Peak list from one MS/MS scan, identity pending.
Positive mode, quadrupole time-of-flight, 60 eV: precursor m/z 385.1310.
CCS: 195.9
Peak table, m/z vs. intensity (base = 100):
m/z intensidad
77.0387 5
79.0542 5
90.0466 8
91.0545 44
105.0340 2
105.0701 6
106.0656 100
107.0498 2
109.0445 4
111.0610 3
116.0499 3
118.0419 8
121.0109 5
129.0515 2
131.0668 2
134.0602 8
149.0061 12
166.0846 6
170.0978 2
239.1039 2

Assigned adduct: [M+H]+. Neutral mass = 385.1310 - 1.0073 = 384.1237 Da.
Q: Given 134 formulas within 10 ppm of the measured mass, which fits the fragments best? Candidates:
C10H19F2N8O4P +0.6 ppm, 100%
C17H19F3N4OS +1.4 ppm, 100%
C16H18F2N4O5 -2.1 ppm, 100%
Fragment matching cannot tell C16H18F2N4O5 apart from C17H19F3N4OS; the correct formula is C17H19F3N4OS (+1.4 ppm, RDBE 9).
How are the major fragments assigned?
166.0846 C7H11F3N+, loss of C10H9N3OS
149.0061 C8H5OS+, loss of C9H15F3N4
134.0602 C8H8NO+, loss of C9H12F3N3S
121.0109 C7H5S+, loss of C10H15F3N4O
109.0445 C7H6F+, loss of C10H14F2N4OS
106.0656 C7H8N+, loss of C10H12F3N3OS
91.0545 C7H7+, loss of C10H13F3N4OS; benzyl/tropylium
79.0542 C6H7+, loss of C11H13F3N4OS
77.0387 C6H5+, loss of C11H15F3N4OS; phenyl
Name: 4-[(4H-1,2,4-triazol-3-ylsulfanyl)methyl]-N-[3-(trifluoromethyl)cyclohexyl]benzamide; Formula: C17H19F3N4OS; SMILES: O=C(NC1CCCC(C(F)(F)F)C1)c1ccc(CSc2nnc[nH]2)cc1
Mirror-image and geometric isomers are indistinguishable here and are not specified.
